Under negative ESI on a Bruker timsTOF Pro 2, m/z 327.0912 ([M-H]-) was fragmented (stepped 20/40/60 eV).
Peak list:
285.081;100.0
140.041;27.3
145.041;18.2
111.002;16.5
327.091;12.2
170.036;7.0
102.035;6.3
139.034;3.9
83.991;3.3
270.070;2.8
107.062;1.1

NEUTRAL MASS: 328.0994
PRECURSOR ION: C16H15N4O2S-
FRAGMENTS: 285.081 C14H13N4OS-; 170.036 C9H4N3O-; 145.041 C8H5N2O-; 140.041 C6H8N2S-; 139.034 C6H7N2S-; 111.002 C4H3N2S-; 102.035 C7H4N-; 83.991 C3H2NS-
FORMULA: C16H16N4O2S
RDBE: 11
GROUPS: amide; benzene ring; thiazole
SMILES: CCCc1cnc(NC(=O)c2ccccc2-c2nnc(C)o2)s1
